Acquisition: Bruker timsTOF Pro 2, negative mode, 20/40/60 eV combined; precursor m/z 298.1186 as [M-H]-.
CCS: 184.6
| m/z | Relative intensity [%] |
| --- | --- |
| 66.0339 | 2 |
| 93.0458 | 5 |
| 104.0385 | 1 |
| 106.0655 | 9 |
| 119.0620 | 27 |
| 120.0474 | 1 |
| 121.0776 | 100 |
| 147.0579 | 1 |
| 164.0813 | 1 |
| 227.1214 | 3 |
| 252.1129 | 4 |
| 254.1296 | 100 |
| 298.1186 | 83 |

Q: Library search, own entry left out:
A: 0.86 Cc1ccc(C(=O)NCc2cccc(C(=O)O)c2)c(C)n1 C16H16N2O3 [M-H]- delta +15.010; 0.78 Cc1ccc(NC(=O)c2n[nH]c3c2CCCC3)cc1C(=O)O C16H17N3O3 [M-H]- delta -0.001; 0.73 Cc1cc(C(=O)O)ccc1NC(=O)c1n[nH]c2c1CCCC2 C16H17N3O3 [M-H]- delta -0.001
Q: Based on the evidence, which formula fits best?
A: C16H17N3O3
Q: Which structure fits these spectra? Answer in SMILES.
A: Cc1ccc(NC(=O)c2cnn3c2CCCC3)cc1C(=O)O
